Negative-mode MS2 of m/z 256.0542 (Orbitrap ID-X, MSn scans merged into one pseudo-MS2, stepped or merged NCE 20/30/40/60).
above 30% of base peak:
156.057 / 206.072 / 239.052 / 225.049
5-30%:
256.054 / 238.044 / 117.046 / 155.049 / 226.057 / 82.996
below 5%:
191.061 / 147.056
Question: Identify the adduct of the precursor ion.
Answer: [M-H]-
Question: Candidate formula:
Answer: C13H11N3OS
Question: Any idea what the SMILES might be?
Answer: ON=C(Cc1nc2ccccc2[nH]1)c1cccs1
